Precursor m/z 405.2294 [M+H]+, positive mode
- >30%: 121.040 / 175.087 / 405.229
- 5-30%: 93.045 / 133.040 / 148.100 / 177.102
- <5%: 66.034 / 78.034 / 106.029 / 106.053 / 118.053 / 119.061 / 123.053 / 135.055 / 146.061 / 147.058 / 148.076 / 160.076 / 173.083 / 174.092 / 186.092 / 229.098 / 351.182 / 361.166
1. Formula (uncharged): C24H28N4O2
2. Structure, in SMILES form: COc1ccc2[nH]cc(C3CCN(C(=O)c4ccc(NCC5CC5)nc4)CC3)c2c1
3. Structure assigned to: N-(cyclopropylmethyl)-5-[4-(5-methoxy-1H-indol-3-yl)piperidine-1-carbonyl]pyridin-2-amine
4. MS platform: Bruker timsTOF Pro 2
5. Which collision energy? stepped 20/40/60 eV
6. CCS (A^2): 204.9
